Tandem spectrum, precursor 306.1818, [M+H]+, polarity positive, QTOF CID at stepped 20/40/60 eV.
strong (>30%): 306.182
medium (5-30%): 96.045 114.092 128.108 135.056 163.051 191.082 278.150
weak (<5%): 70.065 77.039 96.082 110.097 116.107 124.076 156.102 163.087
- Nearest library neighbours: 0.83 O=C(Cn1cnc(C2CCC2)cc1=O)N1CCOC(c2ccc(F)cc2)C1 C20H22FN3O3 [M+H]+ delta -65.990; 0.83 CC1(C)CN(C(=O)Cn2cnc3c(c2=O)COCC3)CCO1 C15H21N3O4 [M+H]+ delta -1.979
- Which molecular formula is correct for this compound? C16H23N3O3
- Translate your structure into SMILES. CC1CN(C(=O)Cn2cnc(C3CCC3)cc2=O)CC(C)O1
- So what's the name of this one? 6-cyclobutyl-3-[2-(2,6-dimethylmorpholin-4-yl)-2-oxoethyl]-3,4-dihydropyrimidin-4-one
